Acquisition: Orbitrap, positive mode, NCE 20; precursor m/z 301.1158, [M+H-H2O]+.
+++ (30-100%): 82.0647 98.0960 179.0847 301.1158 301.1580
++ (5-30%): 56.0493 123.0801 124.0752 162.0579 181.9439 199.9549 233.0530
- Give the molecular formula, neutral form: C14H17F3N2O3
- SMILES: CC1(O)CCN(C(=O)Nc2ccc(OC(F)(F)F)cc2)CC1
